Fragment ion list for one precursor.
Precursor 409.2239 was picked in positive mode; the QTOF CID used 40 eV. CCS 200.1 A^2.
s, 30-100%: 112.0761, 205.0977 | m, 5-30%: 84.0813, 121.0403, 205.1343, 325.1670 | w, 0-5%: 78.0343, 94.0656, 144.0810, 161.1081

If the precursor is [M+H]+, then M = 409.2239 - 1.0073 = 408.2166 Da.
Within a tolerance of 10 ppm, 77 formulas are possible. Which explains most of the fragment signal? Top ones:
C16H28N10OS -0.5 ppm, 100%
C23H28N4O3 +1.2 ppm, 100%
C13H26F2N10O3 +2.2 ppm, 100%
C21H33N2O4P -2.9 ppm, 100%
Rather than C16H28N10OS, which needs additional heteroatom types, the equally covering C23H28N4O3 is selected (+1.2 ppm, RDBE 12).
Product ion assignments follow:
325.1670 C18H21N4O2+, loss of C5H8O
205.1343 C12H17N2O+, loss of C11H12N2O2
205.0977 C11H13N2O2+, loss of C12H16N2O
121.0403 C6H5N2O+, loss of C17H24N2O2
112.0761 C6H10NO+, loss of C17H19N3O2
The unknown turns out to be 1-[4-(2,2-dimethylpropanamido)pyridine-3-carbonyl]-N-phenylpiperidine-4-carboxamide; its formula is C23H28N4O3 and its SMILES is N1(C(=O)c2cnccc2NC(=O)C(C)(C)C)CCC(C(=O)Nc2ccccc2)CC1.
